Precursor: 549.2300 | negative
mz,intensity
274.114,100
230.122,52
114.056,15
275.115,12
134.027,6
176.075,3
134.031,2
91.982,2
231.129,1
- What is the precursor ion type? [2M-H]-
- Identify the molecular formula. C12H21NO4S
- SMILES: O=C(O)C1CCN(S(=O)(=O)CC2CCCCC2)C1
- Which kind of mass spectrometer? Bruker timsTOF Pro 2
- CE: stepped 20/40/60 eV
- Collision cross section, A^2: 224.9
